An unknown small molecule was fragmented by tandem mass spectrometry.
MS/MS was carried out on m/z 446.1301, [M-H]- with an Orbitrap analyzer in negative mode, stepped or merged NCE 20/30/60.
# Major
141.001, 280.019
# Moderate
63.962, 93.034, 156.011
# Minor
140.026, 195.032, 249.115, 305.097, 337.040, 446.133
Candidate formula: C22H26ClN3O3S
Compound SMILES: Cc1cc(Cl)ccc1N(CC(=O)NN=C1CCCCCC1)S(=O)(=O)c1ccccc1
